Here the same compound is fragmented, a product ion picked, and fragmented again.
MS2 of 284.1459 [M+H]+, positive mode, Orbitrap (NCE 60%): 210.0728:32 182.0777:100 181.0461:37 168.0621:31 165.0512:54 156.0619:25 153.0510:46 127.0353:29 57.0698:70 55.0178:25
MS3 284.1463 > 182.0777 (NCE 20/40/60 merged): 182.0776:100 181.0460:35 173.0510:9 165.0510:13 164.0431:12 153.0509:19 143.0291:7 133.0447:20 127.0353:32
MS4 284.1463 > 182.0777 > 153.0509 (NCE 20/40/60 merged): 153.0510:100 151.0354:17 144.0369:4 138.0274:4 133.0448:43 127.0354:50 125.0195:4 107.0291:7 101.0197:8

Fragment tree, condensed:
C15H20F2NO2+ -(C5H10O2)-> C10H10F2N+ -(CH3N)-> C9H7F2+
{"formula": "C15H19F2NO2", "smiles": "CC(C)(C)N1CC(C(=O)O)C(c2ccc(F)cc2F)C1"}
